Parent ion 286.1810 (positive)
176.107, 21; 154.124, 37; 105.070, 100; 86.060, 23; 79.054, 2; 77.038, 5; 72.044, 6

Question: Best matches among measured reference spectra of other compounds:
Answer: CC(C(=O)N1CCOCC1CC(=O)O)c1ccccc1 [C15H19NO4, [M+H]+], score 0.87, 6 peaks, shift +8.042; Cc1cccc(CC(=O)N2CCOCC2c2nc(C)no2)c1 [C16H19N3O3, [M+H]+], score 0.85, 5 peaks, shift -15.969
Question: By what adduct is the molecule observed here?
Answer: [M+H-H2O]+
Question: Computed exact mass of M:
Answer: 303.1834
Question: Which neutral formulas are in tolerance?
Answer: C15H26FNO4 (-1.0 ppm), C18H25NO3 (+2.8 ppm), C8H23F2N7O3 (+4.1 ppm), C15H29NO3S (-8.3 ppm), C13H23F2N5O (-9.2 ppm); 12 CHNOPSFCl formulas within 10 ppm
Question: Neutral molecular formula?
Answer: C18H25NO3
Question: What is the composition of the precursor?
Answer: C18H24NO2+
Question: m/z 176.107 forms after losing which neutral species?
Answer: C7H10O
Question: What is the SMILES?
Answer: Cc1ccccc1CC(=O)N1CCOCC1C1CCCC1O
Question: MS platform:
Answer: Bruker timsTOF Pro 2
Question: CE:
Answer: 40 eV
Question: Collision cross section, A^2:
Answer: 163.2
